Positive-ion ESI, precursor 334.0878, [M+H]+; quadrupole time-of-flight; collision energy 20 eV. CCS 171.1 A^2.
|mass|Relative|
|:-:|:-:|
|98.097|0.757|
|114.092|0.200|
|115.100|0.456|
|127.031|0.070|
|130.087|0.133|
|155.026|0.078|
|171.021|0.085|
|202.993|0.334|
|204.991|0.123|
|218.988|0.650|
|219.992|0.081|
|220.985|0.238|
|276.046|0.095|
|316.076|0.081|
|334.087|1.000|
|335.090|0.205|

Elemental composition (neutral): C14H20ClNO4S
In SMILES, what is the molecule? C1(C)CN(S(=O)(=O)c2cc(Cl)c(C)cc2OC)CC(C)O1
